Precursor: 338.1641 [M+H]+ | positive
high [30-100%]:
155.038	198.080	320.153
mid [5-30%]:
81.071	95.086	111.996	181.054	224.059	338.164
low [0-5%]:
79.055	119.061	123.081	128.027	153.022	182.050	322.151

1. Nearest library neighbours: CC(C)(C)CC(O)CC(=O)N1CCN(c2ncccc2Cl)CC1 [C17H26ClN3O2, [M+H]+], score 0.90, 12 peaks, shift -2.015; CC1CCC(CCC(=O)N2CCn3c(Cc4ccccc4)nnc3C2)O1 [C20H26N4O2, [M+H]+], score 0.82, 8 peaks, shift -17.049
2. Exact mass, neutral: 337.1557
3. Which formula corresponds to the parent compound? C17H24ClN3O2
4. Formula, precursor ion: C17H25ClN3O2+
5. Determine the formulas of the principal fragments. 320.153 C17H23ClN3O+; 224.059 C10H11ClN3O+; 198.080 C9H13ClN3+; 181.054 C9H10ClN2+; 155.038 C7H8ClN2+; 111.996 C5H3ClN+; 95.086 C7H11+; 81.071 C6H9+
6. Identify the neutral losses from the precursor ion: H2O (water) to 320.153
7. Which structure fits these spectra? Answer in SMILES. O=C(CC1CCCCC1O)N1CCN(c2ccc(Cl)cn2)CC1
8. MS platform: Bruker timsTOF Pro 2
9. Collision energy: 20/40/60 eV combined
10. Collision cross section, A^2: 184.1
